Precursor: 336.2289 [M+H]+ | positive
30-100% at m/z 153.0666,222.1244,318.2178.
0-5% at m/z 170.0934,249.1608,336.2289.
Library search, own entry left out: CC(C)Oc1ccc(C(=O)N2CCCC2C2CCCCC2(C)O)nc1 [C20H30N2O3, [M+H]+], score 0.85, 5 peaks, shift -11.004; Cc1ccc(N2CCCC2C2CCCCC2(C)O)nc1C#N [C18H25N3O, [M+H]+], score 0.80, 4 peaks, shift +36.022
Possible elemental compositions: C11H29N9OS (+0.1 ppm), C18H29N3O3 (+2.2 ppm), C12H30N7O2P (+5.3 ppm), C18H29F4N (-5.9 ppm), C18H32ClF2N (+7.4 ppm); 16 CHNOPSFCl formulas within 10 ppm
Which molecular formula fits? C18H29N3O3
Fragment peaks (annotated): 318.2178 C18H28N3O2+, 222.1244 C11H16N3O2+, 153.0666 C7H9N2O2+
What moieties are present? amide; alcohol; methoxy; pyrrolidine; pyrazole
Annotated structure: C(COC)n1ccc(C(=O)N2CCCC2C2CCCCC2(C)O)n1
Instrument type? Bruker timsTOF Pro 2
Energy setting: 20 eV
CCS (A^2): 182.1
